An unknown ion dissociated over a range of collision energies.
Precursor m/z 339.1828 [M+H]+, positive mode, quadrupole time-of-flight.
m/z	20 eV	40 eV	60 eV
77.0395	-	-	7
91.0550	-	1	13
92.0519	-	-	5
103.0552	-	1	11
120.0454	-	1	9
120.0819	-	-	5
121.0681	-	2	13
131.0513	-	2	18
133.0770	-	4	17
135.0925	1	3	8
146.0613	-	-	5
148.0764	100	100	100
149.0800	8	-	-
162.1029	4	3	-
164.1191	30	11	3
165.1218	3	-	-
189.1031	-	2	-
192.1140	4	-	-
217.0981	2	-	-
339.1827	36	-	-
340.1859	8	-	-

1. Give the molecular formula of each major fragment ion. 164.1191 C9H14N3+, 148.0764 C9H10NO+, 133.0770 C8H9N2+, 131.0513 C9H7O+, 103.0552 C8H7+, 91.0550 C7H7+
2. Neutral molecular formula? C19H22N4O2
3. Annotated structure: CN1CCN(C(=O)C2NCCOc3ccccc32)Cc2cccnc21
